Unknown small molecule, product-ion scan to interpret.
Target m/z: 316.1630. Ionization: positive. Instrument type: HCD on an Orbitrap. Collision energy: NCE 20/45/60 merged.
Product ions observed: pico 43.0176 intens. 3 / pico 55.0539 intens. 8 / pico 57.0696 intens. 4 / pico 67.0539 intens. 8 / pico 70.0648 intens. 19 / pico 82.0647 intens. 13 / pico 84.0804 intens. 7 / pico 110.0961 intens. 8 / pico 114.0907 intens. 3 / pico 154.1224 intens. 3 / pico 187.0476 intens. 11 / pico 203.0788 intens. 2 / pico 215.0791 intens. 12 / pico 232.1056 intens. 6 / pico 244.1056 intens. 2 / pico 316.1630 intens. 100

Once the [M+H]+ adduct is accounted for, M = 316.1630 - 1.0073 = 315.1557 Da.
formula_candidates=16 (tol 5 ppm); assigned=C15H20F3N3O; error=-0.4 ppm; rdbe=6
So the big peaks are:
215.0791 C10H10F3N2+, loss of C5H11NO
187.0476 C8H6F3N2+, loss of C7H15NO
110.0961 C7H12N+, loss of C8H9F3N2O
82.0647 C5H8N+, loss of C10H13F3N2O
70.0648 C4H8N+, loss of C11H13F3N2O; pyrrolinium (proline/pyrrolidine immonium)
67.0539 C5H7+, loss of C10H14F3N3O
55.0539 C4H7+, loss of C11H14F3N3O
Which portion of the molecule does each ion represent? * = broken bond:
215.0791 *CCC(C*)Nc1cc(C(F)(F)F)ccn1
70.0648 *C1CCN(*)C1
In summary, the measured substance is c1(C(F)(F)F)ccnc(NC2CCN(C3CCOCC3)C2)c1, of composition C15H20F3N3O.
